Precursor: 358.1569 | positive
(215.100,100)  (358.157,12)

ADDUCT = [M+H]+
CANDIDATE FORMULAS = C19H20FN3O3 (+2.1 ppm), C17H22F3N3S (+2.7 ppm), C11H25ClFN7OS (-4.9 ppm), C15H26ClF2NO4 (-6.2 ppm), C17H19F4N3O (+9.0 ppm); 68 CHNOPSFCl formulas within 10 ppm
FORMULA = C19H20FN3O3
NAME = [1-(4-fluorophenyl)-1H,4H,5H,6H-cyclopenta[c]pyrazol-3-yl]methyl 6-oxopiperidine-3-carboxylate
SMILES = O=C1CCC(C(=O)OCc2nn(-c3ccc(F)cc3)c3c2CCC3)CN1
INSTRUMENT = Bruker timsTOF Pro 2
COLLISION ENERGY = 20 eV
CCS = 182.8
